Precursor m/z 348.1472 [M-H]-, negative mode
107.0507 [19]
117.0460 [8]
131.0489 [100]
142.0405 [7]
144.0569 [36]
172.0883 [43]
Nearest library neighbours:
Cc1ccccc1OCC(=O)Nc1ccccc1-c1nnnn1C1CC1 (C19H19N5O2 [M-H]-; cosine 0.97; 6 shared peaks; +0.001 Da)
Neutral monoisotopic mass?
349.1539
Which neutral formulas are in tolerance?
C12H24F4N3O2P (+0.7 ppm), C14H22F3N5S (-0.9 ppm), C19H19N5O2 (+1.7 ppm), C8H22ClF2N9O2 (-2.4 ppm), C11H23N7O4S (+3.6 ppm); 55 CHNOPSFCl formulas within 10 ppm
Assigned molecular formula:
C19H19N5O2
Structure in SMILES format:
c1(-c2ccccc2NC(=O)COc2ccc(C)cc2)nnnn1C1CC1
Instrument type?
Bruker timsTOF Pro 2
Collision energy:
40 eV
Collision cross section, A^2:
181.6
